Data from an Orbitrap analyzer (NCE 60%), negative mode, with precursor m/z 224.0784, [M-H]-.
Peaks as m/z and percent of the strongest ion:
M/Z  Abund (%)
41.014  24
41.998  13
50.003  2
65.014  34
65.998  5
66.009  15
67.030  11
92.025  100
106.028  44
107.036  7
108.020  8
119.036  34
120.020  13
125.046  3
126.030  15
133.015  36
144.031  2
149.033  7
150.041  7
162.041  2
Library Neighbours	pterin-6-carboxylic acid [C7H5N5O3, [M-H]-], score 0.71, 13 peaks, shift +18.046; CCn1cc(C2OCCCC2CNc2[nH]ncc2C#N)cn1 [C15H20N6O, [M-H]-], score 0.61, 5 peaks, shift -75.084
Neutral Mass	225.0862
Formula	C8H11N5O3
Fragments	133.015 C5HN4O-; 120.020 C5H2N3O-; 119.036 C5H3N4-; 106.028 C4H2N4-; 41.998 CNO-
Class	Organoheterocyclic compounds > Imidazopyrimidines > Purines and purine derivatives
Np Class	Alkaloids > Pseudoalkaloids > pteridine alkaloids
Groups	alcohol, imidazole, pyrimidine
Smiles	Nc1nc(=O)c2ncn(COCCO)c2[nH]1
Name	acyclovir
Reported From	Epicoccum nigrum
